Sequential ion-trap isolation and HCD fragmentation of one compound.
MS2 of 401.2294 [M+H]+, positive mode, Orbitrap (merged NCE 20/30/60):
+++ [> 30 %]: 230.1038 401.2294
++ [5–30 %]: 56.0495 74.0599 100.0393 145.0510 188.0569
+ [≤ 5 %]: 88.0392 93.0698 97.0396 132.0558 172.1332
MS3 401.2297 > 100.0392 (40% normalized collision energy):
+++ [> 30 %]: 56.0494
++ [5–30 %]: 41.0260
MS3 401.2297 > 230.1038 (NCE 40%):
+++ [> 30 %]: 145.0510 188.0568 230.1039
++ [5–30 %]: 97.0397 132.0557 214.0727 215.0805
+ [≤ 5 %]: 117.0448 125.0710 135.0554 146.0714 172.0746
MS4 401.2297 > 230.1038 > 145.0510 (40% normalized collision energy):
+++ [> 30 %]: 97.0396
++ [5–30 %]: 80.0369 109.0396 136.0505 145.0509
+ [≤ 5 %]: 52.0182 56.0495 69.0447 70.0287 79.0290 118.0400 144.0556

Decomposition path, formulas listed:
C20H29N6O3+ -(C16H23N5O)-> C4H6NO2+
C20H29N6O3+ -(C9H17NO2)-> C11H12N5O+ -(C4H7NO)-> C7H5N4+
Formula	C20H28N6O3
Smiles	CC(C)c1cc(NC(=O)N2CCOC3(CCOCC3)CC2)n(-c2ncccn2)n1
